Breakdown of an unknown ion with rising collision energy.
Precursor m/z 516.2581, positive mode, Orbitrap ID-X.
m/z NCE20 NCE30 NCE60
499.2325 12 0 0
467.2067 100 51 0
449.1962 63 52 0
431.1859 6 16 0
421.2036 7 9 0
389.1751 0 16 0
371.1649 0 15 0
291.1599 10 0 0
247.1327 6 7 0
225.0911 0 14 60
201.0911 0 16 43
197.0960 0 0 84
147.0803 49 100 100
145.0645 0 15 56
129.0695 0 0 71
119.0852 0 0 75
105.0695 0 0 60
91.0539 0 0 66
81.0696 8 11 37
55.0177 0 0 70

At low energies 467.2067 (C27H31O7+) dominates the spectrum; 147.0803 (C10H11O+) does so at high energies.
Q: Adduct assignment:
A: [M+NH4]+
Q: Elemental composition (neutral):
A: C28H34O8
Q: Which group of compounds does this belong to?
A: Triterpenoids
Q: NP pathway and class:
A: Terpenoids / Triterpenoids
Q: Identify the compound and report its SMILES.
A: COC(=O)CC1C2(C)C3=C(C)C(c4ccoc4)CC3OC2C(O)C2C(C)(C(=O)OC)C=CC(=O)C21C
Q: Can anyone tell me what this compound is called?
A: Deacetylnimbin
Q: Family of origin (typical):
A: Meliaceae
